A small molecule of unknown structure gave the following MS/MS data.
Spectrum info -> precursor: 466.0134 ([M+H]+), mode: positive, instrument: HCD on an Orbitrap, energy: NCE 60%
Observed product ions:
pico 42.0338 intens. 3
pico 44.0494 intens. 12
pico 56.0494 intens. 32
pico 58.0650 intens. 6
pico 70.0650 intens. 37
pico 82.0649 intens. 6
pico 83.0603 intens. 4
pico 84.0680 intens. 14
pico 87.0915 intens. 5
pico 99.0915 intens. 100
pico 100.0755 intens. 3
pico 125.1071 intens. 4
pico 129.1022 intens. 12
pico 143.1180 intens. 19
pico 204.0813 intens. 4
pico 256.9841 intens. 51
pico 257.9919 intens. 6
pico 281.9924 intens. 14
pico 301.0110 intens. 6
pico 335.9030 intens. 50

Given [M+H]+, one obtains M = 466.0134 - 1.0073 = 465.0061 Da.
The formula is C19H21Br2N3O (+2.1 ppm, RDBE 10).
Identify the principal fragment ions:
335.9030 C13H8Br2N+, loss of C6H14N2O
256.9841 C13H8BrN+, loss of C6H14BrN2O
143.1180 C7H15N2O+, loss of C12H7Br2N
99.0915 C5H11N2+, loss of C14H11Br2NO
84.0680 C4H8N2+, loss of C15H14Br2NO
70.0650 C4H8N+, loss of C15H14Br2N2O
56.0494 C3H6N+, loss of C16H16Br2N2O
Compound: OC(CN1CCNCC1)Cn1c2ccc(Br)cc2c2cc(Br)ccc21; Formula: C19H21Br2N3O
Any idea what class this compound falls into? Biphenyls and derivatives
